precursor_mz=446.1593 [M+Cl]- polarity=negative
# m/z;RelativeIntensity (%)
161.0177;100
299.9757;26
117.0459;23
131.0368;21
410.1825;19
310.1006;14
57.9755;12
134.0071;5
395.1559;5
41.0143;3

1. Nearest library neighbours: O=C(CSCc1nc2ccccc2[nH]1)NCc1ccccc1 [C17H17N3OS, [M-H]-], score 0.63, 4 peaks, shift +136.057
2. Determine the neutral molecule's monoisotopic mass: 411.1907
3. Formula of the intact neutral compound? C21H25N5O4
4. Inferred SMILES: COc1ccc2cc(C(=O)NC3CCN(c4cn(C)c(=O)n(C)c4=O)CC3)[nH]c2c1
5. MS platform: Orbitrap ID-X, MSn scans merged into one pseudo-MS2
6. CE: NCE 20/30/40/60 merged
